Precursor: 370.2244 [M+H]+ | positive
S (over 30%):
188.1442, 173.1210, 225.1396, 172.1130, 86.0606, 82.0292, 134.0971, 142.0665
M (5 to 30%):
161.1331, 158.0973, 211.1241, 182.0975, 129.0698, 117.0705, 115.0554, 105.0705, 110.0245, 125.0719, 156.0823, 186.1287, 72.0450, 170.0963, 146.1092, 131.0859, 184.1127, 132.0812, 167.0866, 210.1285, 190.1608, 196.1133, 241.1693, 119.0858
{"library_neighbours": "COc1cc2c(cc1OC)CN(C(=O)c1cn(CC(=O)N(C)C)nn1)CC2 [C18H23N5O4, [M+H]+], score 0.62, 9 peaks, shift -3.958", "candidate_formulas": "C20H27N5O2 (+1.8 ppm), C16H35NO6S (-3.8 ppm), C14H29F2N5O4 (-4.4 ppm), C15H27F4N5O (+5.3 ppm); 34 CHNOPSFCl formulas within 10 ppm", "formula": "C20H27N5O2", "fragments": "188.1442 C13H18N+, 173.1210 C12H15N+, 172.1130 C12H14N+, 86.0606 C4H8NO+, 82.0292 C4H4NO+", "smiles": "CN(C)C(=O)Cn1cc(C(=O)N2CCc3ccc(C(C)(C)C)cc3C2)nn1", "instrument": "Bruker timsTOF Pro 2", "collision_energy": "60 eV", "ccs": "199.3"}
